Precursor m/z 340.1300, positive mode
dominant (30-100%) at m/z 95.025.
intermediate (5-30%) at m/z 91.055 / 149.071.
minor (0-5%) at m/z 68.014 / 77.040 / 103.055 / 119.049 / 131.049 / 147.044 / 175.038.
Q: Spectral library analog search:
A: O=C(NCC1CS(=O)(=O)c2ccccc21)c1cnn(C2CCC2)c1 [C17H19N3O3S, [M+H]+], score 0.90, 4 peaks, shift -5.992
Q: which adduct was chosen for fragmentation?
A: [M+H]+
Q: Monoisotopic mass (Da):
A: 339.1219
Q: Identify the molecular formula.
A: C18H17N3O4
Q: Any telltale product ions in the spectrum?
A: 77.040 = phenyl
Q: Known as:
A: 3-{[(1-cyclobutyl-1H-pyrazol-4-yl)formamido]methyl}-1-benzofuran-2-carboxylic acid
Q: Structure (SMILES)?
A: O=C(NCc1c(C(=O)O)oc2ccccc12)c1cnn(C2CCC2)c1
Q: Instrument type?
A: Bruker timsTOF Pro 2
Q: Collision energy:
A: 60 eV
Q: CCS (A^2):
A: 185.1
